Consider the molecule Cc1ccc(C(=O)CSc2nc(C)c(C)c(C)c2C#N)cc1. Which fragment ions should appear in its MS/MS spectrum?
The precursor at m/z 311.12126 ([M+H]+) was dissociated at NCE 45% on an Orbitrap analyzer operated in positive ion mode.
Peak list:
BEGIN PEAKS
(79.02082,3),
(91.05386,4),
(105.06950,54),
(109.06444,4),
(119.04878,100),
(133.06444,5),
(166.06836,7),
(178.05583,6),
(179.06364,6),
(191.06367,38),
(192.07140,12),
(293.11145,10),
(311.12210,7)
END PEAKS
